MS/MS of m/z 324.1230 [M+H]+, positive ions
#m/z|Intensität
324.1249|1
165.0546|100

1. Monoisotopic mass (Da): 323.1158
2. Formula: C19H17NO4
3. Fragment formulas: 165.0546 C9H9O3+
4. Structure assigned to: GNF-Pf-1456
5. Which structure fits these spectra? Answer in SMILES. COc1cccc(OC)c1C(=O)Oc1cccc2ccc(C)nc12
6. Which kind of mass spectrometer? Orbitrap ID-X
7. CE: 15% (normalized)
